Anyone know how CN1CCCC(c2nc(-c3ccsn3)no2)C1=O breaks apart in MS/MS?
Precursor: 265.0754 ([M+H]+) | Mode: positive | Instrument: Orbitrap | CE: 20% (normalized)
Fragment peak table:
**Strong (30-100%)** 140.071, 265.075
**Medium (5-30%)** 62.018, 83.049, 84.081, 112.076, 126.012, 158.081
**Weak (0-5%)** 44.049
